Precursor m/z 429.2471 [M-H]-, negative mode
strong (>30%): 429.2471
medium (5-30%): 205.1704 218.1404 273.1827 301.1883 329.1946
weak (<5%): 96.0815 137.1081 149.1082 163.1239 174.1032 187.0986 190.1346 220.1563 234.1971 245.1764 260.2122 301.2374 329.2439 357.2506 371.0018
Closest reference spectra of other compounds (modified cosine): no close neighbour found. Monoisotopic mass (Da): 430.2553. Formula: C19H30N10O2. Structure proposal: CC(C)(C)n1cc(CN(Cc2cn(CC(=O)O)nn2)Cc2cn(C(C)(C)C)nn2)nn1. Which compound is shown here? BTTAA. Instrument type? Orbitrap ID-X. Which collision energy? NCE 20.
